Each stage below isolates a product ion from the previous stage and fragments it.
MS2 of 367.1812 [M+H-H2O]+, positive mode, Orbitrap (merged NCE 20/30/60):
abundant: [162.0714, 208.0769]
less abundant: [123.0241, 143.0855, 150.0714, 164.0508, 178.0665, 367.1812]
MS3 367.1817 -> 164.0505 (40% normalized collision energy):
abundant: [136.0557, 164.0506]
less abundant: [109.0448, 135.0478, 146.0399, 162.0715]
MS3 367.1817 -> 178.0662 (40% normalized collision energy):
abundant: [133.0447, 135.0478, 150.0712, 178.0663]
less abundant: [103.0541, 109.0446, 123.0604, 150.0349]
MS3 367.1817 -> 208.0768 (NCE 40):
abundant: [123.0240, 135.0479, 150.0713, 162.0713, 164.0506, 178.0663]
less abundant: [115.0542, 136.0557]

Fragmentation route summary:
C22H24FN2O2+ -(C13H17NO)-> C9H7FNO+
C22H24FN2O2+ -(C12H15NO)-> C10H9FNO+
C22H24FN2O2+ -(C11H13N)-> C11H11FNO2+
1. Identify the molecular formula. C22H25FN2O3
2. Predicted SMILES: O=C(NCC1(C(O)c2ccccc2)CC1)c1cc(F)ccc1N1CCOCC1
